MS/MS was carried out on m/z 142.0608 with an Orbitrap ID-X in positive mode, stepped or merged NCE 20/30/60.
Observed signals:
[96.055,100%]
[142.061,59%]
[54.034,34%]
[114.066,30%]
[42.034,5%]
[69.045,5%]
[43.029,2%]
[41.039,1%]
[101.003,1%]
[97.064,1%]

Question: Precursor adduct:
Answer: [M+H]+
Question: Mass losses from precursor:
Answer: CO (carbon monoxide) to 114.066, CH2O2 (formic acid (or H2O + CO)) to 96.055
Question: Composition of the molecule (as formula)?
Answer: C5H7N3O2
Question: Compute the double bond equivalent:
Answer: 4
Question: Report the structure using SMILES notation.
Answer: Cn1ncnc1CC(=O)O
Question: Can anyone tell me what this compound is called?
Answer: 2-(1-methyl-1H-1,2,4-triazol-5-yl)acetic acid
